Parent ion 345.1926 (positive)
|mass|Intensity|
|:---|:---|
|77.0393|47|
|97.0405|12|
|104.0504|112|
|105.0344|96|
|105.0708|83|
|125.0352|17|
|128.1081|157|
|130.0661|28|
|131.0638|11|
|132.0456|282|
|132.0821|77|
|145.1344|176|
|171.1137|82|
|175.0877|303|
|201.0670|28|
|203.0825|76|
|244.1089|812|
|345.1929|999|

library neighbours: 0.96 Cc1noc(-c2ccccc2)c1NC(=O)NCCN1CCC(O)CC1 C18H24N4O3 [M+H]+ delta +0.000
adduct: [M+H]+
formula: C18H24N4O3
fragments: 244.1089 C13H14N3O2+; 175.0877 C10H11N2O+; 145.1344 C7H17N2O+
groups: tertiary amine; urea; benzene ring; morpholine
smiles: Cc1noc(-c2ccccc2)c1NC(=O)NCCN1CCOC(C)C1
name: 3-(3-methyl-5-phenyl-1,2-oxazol-4-yl)-1-[2-(2-methylmorpholin-4-yl)ethyl]urea
instrument: Bruker timsTOF Pro 2
collision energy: stepped 20/40/60 eV
ccs: 183.1
